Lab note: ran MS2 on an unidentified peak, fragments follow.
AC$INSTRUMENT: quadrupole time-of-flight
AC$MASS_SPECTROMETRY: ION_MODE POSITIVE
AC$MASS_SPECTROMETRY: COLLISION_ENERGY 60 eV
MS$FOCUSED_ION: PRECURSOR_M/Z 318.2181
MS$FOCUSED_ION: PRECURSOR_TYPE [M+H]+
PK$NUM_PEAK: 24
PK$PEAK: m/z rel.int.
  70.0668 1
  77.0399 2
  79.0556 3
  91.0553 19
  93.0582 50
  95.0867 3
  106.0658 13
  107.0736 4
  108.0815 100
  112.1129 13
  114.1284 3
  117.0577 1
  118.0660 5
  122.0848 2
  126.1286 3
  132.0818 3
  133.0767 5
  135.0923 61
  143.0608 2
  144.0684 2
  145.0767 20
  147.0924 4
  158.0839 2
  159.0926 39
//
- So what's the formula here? C18H27N3O2
- Molecular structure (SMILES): CC(=O)Nc1ccc(C)cc1NCC(=O)N1C(C)CCCC1C
